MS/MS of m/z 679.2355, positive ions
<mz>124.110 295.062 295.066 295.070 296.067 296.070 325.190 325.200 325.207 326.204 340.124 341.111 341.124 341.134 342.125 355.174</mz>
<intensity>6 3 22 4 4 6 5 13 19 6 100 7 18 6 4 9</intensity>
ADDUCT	[2M+H]+
FORMULA	C17H17N5OS
SMILES	CN(C)Cc1cccc(NC(=O)c2csc(-c3cnccn3)n2)c1
INSTRUMENT	Bruker timsTOF Pro 2
COLLISION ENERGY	40 eV
CCS	251.2
